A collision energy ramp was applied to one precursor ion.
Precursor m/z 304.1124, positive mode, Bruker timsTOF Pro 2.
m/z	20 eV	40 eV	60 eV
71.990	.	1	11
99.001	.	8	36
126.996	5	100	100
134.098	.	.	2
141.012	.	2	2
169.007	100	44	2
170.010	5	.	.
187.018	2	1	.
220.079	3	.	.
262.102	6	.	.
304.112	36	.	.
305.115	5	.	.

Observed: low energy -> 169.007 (C6H5N2O2S+) base peak; high energy -> 126.996 (C4H3N2OS+) base peak.
adduct	[M+H]+
fragments	169.007 C6H5N2O2S+; 126.996 C4H3N2OS+; 99.001 C3H3N2S+
formula	C15H17N3O2S
smiles	CC(=O)Nc1nc(C(=O)N(C)c2cc(C)cc(C)c2)cs1
